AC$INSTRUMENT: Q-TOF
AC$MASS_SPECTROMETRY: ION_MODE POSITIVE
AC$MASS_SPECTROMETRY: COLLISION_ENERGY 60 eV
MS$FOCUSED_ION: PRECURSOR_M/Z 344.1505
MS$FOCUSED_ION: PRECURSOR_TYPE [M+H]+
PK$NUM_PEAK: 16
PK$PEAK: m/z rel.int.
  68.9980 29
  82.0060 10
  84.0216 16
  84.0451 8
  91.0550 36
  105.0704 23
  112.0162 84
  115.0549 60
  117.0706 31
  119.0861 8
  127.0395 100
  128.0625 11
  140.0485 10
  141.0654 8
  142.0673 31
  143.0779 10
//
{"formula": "C19H21NO5", "smiles": "COc1coc(C(=O)N2CC(c3ccccc3C)OCC2C)cc1=O"}
